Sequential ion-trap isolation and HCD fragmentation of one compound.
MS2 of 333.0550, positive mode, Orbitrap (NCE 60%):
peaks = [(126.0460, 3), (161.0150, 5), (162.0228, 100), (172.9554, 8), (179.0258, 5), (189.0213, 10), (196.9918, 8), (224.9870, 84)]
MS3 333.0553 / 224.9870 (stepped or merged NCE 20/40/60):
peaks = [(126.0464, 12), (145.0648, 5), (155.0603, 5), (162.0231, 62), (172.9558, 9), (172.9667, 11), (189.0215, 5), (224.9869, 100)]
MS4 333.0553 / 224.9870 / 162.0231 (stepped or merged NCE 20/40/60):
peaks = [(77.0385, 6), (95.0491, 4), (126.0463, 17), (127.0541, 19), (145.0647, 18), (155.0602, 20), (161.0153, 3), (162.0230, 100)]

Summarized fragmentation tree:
C17H15Cl2N2O+, minus C6H8N2 gives C11H7Cl2O+, minus CClO gives C10H7Cl+
ADDUCT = [M+H]+
FORMULA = C17H14Cl2N2O
SMILES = Clc1cc(Cl)cc(-c2ccc(CNCc3ccccn3)o2)c1
